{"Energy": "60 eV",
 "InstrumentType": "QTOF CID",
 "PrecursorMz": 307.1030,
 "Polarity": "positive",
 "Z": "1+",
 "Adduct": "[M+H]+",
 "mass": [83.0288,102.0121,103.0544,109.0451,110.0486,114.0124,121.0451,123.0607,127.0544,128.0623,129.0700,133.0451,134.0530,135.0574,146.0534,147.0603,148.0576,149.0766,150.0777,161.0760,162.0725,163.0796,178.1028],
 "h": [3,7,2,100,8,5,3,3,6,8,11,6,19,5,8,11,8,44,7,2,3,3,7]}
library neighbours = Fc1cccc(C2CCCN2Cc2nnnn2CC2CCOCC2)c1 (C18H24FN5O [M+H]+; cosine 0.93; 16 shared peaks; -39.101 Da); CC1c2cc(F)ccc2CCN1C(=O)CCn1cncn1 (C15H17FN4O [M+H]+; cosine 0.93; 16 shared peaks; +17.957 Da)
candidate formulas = C16H19ClN2S (-0.1 ppm), C14H15FN4OS (+2.2 ppm), C12H22Cl2F2O2 (-2.5 ppm), C18H17ClF2 (-9.7 ppm); 51 CHNOPSFCl formulas within 10 ppm
formula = C14H15FN4OS
precursor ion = C14H16FN4OS+
rdbe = 9
smiles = CC1c2ccc(F)cc2CCN1CC(=O)Nc1nncs1
